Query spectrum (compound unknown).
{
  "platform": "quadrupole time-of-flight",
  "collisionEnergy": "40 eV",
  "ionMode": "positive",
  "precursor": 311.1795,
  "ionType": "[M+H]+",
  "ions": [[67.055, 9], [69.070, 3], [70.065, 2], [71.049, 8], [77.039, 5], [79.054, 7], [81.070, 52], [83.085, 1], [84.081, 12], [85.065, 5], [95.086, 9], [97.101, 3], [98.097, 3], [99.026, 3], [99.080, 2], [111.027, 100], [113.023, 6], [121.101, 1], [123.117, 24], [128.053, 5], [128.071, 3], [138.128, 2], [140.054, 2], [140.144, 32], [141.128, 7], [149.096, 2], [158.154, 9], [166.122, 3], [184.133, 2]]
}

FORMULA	C16H26N2O2S
SMILES	CC(C)CC1(CO)CCCN1C(=O)NCCc1ccsc1
